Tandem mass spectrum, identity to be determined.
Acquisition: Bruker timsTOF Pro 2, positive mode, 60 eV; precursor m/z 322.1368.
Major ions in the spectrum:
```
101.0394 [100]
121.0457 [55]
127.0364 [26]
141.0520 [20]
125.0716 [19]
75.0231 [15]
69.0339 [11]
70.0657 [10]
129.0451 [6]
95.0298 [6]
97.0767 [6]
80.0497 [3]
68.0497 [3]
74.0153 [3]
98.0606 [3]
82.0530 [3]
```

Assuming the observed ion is [M+H]+, M is 322.1368 - 1.0073 = 321.1295 Da.
Formula: C16H17F2N3O2, +2.0 ppm, RDBE 9 (one of 41 candidates at 10 ppm).
Candidate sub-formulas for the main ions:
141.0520 C8H7F2+, loss of C8H11N3O2
127.0364 C7H5F2+, loss of C9H13N3O2
97.0767 C5H9N2+, loss of C11H9F2NO2
80.0497 C5H6N+, loss of C11H12F2N2O2
75.0231 C6H3+, loss of C10H15F2N3O2
70.0657 C4H8N+, loss of C12H10F2N2O2; pyrrolinium (proline/pyrrolidine immonium)
69.0339 C4H5O+, loss of C12H13F2N3O
68.0497 C4H6N+, loss of C12H12F2N2O2
Final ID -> Cc1noc(C2CCN(C(=O)CCc3cc(F)ccc3F)C2)n1 | C16H17F2N3O2
